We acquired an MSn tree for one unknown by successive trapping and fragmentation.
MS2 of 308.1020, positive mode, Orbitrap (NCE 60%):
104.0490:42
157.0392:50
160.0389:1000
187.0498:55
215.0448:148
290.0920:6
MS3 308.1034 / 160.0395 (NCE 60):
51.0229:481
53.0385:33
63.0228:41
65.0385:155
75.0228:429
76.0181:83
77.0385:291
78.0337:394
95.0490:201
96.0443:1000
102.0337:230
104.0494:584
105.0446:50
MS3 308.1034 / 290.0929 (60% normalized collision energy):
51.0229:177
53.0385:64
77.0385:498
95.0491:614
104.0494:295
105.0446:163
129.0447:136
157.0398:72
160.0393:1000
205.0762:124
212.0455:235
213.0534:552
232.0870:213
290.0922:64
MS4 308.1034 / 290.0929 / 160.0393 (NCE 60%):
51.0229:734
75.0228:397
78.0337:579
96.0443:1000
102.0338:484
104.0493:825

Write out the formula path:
C17H14N3O3+, minus H2O gives C17H12N3O2+
Question: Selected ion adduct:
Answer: [M+H]+
Question: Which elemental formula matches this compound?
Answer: C17H13N3O3
Question: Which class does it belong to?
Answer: Benzene and substituted derivatives / Anilides
Question: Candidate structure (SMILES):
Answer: c12cc3c(cc1cc(C(=O)Nc1ccccc1)c(N)n2)OCO3
